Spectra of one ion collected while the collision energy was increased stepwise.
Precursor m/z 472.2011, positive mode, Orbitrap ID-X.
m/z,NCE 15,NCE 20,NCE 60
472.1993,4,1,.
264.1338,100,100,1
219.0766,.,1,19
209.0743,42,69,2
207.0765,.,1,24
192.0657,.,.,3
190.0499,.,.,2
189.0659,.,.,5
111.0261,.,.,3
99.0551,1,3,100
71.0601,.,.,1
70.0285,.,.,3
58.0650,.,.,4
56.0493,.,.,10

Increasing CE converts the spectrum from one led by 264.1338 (C13H18N3O3+) to one led by 99.0551 (C4H7N2O+).
Q: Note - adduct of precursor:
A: [M+H]+
Q: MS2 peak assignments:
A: 264.1338 C13H18N3O3+, 219.0766 C11H11N2O3+, 209.0743 C10H13N2OS+, 207.0765 C10H11N2O3+, 99.0551 C4H7N2O+
Q: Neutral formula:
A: C23H29N5O4S
Q: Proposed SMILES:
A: CCN(Cc1nc2cc(OC)c(OC)cc2c(=O)[nH]1)C(=O)NCCN1CCc2sccc2C1
